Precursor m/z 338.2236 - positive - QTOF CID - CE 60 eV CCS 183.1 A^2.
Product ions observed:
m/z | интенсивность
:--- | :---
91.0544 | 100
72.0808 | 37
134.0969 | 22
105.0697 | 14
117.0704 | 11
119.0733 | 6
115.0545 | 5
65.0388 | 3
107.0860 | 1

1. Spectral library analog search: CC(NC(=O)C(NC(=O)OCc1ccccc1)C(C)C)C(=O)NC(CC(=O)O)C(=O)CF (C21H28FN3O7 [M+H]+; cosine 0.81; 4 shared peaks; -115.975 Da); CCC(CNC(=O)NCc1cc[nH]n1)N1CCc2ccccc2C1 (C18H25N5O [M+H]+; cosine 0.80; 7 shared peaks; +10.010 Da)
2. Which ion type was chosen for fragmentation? [M+H]+
3. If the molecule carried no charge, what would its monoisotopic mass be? 337.2154
4. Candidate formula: C21H27N3O
5. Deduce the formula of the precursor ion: C21H28N3O+
6. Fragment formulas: 134.0969 C9H12N+; 91.0544 C7H7+; 72.0808 C4H10N+
7. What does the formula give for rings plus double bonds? 10
8. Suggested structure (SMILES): CC(C)(CNC(=O)NCc1ccccc1)N1CCc2ccccc2C1
